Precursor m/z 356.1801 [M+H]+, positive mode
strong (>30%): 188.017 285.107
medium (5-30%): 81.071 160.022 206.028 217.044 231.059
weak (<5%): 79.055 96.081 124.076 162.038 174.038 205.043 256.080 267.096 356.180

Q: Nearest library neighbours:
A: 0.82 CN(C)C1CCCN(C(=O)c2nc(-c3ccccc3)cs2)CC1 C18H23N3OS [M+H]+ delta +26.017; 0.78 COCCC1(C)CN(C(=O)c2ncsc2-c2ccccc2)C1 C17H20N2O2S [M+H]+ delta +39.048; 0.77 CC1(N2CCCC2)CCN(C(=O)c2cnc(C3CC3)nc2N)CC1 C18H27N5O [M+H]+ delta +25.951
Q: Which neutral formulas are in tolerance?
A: C10H26FN9S2 (-2.4 ppm), C20H25N3OS (+2.8 ppm), C15H31FNO3PS (-5.1 ppm), C11H25N5O8 (+7.1 ppm), C12H24ClF2N7O (+8.3 ppm); 47 CHNOPSFCl formulas within 10 ppm
Q: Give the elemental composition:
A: C20H25N3OS
Q: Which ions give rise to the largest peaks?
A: 285.107 C16H17N2OS+; 231.059 C12H11N2OS+; 217.044 C11H9N2OS+; 188.017 C10H6NOS+; 160.022 C9H6NS+
Q: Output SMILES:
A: s1cc(-c2ccccc2)nc1C(=O)N1CCCC(N2CCCC2)CC1
Q: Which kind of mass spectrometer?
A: Bruker timsTOF Pro 2
Q: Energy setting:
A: 40 eV
Q: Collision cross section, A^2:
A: 177.7
